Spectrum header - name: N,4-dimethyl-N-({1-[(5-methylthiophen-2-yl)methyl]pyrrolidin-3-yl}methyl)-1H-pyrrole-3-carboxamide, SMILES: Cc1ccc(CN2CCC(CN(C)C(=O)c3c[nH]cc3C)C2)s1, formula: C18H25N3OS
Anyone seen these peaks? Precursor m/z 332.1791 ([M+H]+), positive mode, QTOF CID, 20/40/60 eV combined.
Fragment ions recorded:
77.039:4 108.045:13 111.027:100 115.124:14 218.064:11 222.160:37 225.142:5 332.179:28
CCS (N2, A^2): 178.7
